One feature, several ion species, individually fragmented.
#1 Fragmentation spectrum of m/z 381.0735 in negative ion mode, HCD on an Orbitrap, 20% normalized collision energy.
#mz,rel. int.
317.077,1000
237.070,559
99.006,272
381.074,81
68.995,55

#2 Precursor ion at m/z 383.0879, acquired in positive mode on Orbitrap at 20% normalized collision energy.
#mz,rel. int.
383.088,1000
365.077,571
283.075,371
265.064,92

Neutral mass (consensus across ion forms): 382.0808 from 381.0735 as [M-H]-, 382.0806 from 383.0879 as [M+H]+
Composition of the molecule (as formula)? C14H17F3N2O5S. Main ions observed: from the [M+H]+ precursor, 365.077 C14H16F3N2O4S+, 283.075 C12H15N2O4S+, 265.064 C12H13N2O3S+. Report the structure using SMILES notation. NS(=O)(=O)c1ccc(N2CCCC(OCC(F)(F)F)C2)c(C(=O)O)c1. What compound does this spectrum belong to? 5-sulfamoyl-2-[3-(2,2,2-trifluoroethoxy)piperidin-1-yl]benzoic acid.
